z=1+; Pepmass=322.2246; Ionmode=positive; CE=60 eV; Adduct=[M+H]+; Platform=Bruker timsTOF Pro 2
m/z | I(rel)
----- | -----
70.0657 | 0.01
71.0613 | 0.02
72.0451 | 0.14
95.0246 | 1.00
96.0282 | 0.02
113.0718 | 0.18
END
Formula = C16H27N5O2
Groups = amide, urea, piperazine, pyrazole
Smiles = CCC(CC)n1nccc1C(=O)N1CCN(C(=O)N(C)C)CC1
